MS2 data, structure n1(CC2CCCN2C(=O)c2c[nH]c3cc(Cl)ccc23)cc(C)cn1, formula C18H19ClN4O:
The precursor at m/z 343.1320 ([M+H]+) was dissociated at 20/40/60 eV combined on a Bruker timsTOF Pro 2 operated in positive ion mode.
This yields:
      m/z intensity annotation
-----------------------------
  84.0810      0.69   C5H10N+
 150.0109      0.23  C8H5ClN+
 166.1345      1.00  C9H16N3+
 178.0059      0.68 C9H5ClNO+
 261.0795      0.47 C14H14ClN2O+
 343.1322      0.09 C18H20ClN4O+
